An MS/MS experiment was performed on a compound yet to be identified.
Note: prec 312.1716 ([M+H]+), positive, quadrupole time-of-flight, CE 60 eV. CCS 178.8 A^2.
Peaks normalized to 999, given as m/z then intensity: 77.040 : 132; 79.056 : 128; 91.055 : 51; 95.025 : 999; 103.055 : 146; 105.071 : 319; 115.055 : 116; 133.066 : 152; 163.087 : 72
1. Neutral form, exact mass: 311.1634
2. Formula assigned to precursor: C18H22N3O2+
3. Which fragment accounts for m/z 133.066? C9H9O+
4. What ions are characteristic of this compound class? 91.055 = benzyl/tropylium, 77.040 = phenyl
5. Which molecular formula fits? C18H21N3O2
6. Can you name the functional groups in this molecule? amide; alcohol; benzene ring; pyrazole
7. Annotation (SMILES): c1ccc2c(c1)CC(O)C2NC(=O)c1ccn(C2CCCC2)n1
